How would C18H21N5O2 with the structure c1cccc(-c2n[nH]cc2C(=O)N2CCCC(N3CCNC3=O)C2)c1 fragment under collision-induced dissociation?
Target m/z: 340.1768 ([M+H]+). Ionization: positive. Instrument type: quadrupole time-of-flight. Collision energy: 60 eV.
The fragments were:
|| mass/charge || RelativeIntensity ||
|| 77.039 || 23 ||
|| 84.081 || 96 ||
|| 87.055 || 3 ||
|| 89.039 || 9 ||
|| 99.055 || 2 ||
|| 104.049 || 5 ||
|| 115.054 || 12 ||
|| 116.050 || 38 ||
|| 128.049 || 5 ||
|| 130.029 || 9 ||
|| 142.052 || 2 ||
|| 143.060 || 3 ||
|| 144.045 || 74 ||
|| 153.103 || 5 ||
|| 170.129 || 15 ||
|| 171.056 || 100 ||
Ion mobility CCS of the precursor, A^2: 177.6
